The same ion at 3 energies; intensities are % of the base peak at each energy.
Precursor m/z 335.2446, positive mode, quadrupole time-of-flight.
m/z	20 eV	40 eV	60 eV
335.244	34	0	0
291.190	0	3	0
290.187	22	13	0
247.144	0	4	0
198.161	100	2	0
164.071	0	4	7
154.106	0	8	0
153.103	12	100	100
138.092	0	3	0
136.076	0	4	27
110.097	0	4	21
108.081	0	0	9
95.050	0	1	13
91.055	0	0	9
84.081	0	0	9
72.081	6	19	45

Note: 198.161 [C10H20N3O+] is the top peak at low CE, replaced by 153.103 [C8H13N2O+] once the energy is high.
- Adduct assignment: [M+H]+
- Peak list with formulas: 290.187 C16H24N3O2+; 198.161 C10H20N3O+; 153.103 C8H13N2O+; 136.076 C8H10NO+; 110.097 C7H12N+; 95.050 C6H7O+; 72.081 C4H10N+
- Predicted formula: C18H30N4O2
- Name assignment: N-{1-[2-(dimethylamino)ethyl]piperidin-4-yl}-4H,5H,6H,7H,8H-furo[3,2-c]azepine-5-carboxamide
- Compound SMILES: CN(C)CCN1CCC(NC(=O)N2CCCc3occc3C2)CC1
